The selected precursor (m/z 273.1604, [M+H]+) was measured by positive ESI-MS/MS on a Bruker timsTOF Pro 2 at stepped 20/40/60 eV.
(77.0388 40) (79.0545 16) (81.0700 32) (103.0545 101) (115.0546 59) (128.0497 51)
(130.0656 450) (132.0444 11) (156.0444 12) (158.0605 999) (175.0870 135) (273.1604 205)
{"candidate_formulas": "C9H20N8S (-0.1 ppm), C16H20N2O2 (+2.4 ppm), C15H25ClO2 (-4.4 ppm); 13 CHNOPSFCl formulas within 10 ppm", "formula": "C16H20N2O2", "precursor_ion": "C16H21N2O2+", "fragments": "175.0870 C10H11N2O+, 158.0605 C10H8NO+, 130.0656 C9H8N+, 128.0497 C9H6N+, 77.0388 C6H5+", "smiles": "OCC1(NCc2cc3ccccc3nc2O)CCCC1"}
